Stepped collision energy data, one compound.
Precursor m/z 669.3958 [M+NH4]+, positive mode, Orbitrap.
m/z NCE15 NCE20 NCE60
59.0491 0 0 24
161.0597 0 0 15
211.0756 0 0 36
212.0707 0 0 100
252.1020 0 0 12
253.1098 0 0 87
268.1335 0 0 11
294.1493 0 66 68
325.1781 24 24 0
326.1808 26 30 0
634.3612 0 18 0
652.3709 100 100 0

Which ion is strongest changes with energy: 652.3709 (C34H54NO11+) at the low end, 212.0707 (C13H10NO2+) at the high end.
Q: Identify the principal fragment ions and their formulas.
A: 652.3709 C34H54NO11+, 634.3612 C34H52NO10+, 294.1493 C19H20NO2+, 268.1335 C17H18NO2+, 253.1098 C16H15NO2+, 252.1020 C16H14NO2+, 212.0707 C13H10NO2+, 211.0756 C14H11O2+
Q: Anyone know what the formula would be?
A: C34H53NO11
Q: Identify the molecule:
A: Naloxegol
Q: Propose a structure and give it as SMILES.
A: C=CCN1CCC23c4c5ccc(O)c4OC2C(OCCOCCOCCOCCOCCOCCOCCOC)CCC3(O)C1C5
